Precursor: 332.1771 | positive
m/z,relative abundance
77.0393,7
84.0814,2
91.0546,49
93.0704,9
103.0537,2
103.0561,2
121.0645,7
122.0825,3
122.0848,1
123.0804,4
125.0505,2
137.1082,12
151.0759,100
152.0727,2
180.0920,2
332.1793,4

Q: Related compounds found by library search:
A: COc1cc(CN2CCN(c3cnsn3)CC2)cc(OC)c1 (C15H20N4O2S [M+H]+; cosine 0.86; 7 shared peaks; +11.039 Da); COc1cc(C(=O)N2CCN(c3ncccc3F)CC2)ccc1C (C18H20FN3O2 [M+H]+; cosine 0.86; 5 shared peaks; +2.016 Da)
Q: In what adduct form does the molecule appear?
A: [M+H]+
Q: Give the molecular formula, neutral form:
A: C18H22FN3O2
Q: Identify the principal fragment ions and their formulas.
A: 151.0759 C9H11O2+; 93.0704 C7H9+; 91.0546 C7H7+
Q: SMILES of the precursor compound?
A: c1(OC)cccc(OC)c1CNC1CCN(c2ncccc2F)C1
Q: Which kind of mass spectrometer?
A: Bruker timsTOF Pro 2
Q: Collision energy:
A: 20/40/60 eV combined
Q: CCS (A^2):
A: 173.3
